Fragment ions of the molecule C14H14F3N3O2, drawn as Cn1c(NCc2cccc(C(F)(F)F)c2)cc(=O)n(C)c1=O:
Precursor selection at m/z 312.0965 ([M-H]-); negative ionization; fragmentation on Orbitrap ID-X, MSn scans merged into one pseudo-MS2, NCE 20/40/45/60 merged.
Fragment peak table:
- TALL, >30%: 145.0269,171.0425,312.0963
- MEDIUM, 5-30%: 52.0189,68.9957,125.0718,198.0527,213.0277,228.0637
- SHORT, <5%: 41.0143
